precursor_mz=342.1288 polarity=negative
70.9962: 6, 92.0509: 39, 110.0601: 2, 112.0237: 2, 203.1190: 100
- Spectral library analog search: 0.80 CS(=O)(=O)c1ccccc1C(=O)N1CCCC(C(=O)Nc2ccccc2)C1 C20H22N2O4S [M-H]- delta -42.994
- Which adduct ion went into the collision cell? [M-H]-
- Neutral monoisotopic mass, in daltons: 343.1354
- Possible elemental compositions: C18H21N3O2S (+1.8 ppm), C10H26ClN7S2 (-5.5 ppm), C9H20F2N7O3P (+8.0 ppm), C23H21NS (-9.9 ppm); 59 CHNOPSFCl formulas within 10 ppm
- Give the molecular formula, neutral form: C18H21N3O2S
- Moieties: amide; benzene ring; piperidine; thiazole
- What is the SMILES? O=C(Cc1csc(C)n1)N1CCC(C(=O)Nc2ccccc2)CC1
- Name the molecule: 1-[2-(2-methyl-1,3-thiazol-4-yl)acetyl]-N-phenylpiperidine-4-carboxamide
- Instrument: Bruker timsTOF Pro 2
- Energy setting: 40 eV
- CCS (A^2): 190.6
